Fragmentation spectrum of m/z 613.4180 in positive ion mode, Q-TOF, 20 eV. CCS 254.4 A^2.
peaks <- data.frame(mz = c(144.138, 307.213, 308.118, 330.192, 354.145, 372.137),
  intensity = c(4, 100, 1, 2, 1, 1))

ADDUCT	[2M+H]+
FORMULA	C16H26N4O2
GROUPS	methoxy, urea, pyrazole
SMILES	COCC1CCC(NC(=O)NC2CCc3cn[nH]c3C2)CC1
